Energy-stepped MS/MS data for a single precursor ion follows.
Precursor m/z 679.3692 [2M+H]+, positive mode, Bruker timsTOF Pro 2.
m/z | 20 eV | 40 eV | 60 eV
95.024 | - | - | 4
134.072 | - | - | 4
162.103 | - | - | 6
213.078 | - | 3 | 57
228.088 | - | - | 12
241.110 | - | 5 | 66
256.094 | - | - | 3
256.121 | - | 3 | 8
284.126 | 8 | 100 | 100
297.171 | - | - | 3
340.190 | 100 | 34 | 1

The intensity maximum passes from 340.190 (C17H22N7O+) at low energy to 284.126 (C13H14N7O+) at high energy.
Question: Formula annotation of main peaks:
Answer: 340.190 C17H22N7O+; 284.126 C13H14N7O+
Question: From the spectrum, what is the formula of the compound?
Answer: C17H21N7O
Question: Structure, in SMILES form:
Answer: CCn1nnnc1-c1cccc(NC(=O)c2cnn(C(C)(C)C)c2)c1
Question: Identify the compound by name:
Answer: 1-tert-butyl-N-[3-(1-ethyl-1H-1,2,3,4-tetrazol-5-yl)phenyl]-1H-pyrazole-4-carboxamide
